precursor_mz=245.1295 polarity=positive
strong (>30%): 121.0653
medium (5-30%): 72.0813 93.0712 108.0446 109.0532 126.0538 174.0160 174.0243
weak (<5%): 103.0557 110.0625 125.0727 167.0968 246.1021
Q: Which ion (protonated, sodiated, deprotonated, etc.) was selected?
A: [M+H]+
Q: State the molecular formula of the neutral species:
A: C14H16N2O2
Q: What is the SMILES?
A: n1(C)cccc1C(=O)NC1CCCc2occc21
Q: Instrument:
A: Bruker timsTOF Pro 2
Q: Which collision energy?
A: 20 eV
Q: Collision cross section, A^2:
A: 153.3
